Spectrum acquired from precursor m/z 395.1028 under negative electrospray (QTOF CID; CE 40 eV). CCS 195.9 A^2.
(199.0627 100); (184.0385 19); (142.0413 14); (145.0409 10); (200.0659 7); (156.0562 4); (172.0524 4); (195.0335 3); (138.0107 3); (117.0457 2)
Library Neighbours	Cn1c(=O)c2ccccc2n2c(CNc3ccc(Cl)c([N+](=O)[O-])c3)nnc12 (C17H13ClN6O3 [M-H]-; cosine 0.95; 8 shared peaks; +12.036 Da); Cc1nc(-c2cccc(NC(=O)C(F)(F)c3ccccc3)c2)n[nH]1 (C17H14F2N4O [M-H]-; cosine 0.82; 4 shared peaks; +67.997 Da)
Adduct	[M-H]-
Candidate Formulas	C19H17ClN6O2 (-0.2 ppm), C11H18ClF5N6O2 (+0.2 ppm), C17H30ClO2PS2 (-3.2 ppm), C19H19ClF6 (+5.4 ppm), C14H22F6N2S2 (-7.0 ppm); 190 CHNOPSFCl formulas within 10 ppm
Formula	C19H17ClN6O2
Fragments	199.0627 C10H7N4O-; 195.0335 C9H8ClN2O-; 145.0409 C8H5N2O-
Groups	amide, aniline nitrogen, benzene ring, pyrimidine, aryl chloride
Name	2-chloro-N-methyl-4-[({4-methyl-5-oxo-4H,5H-[1,2,4]triazolo[4,3-a]quinazolin-1-yl}methyl)amino]benzamide
Smiles	CNC(=O)c1ccc(NCc2nnc3n(C)c(=O)c4ccccc4n23)cc1Cl
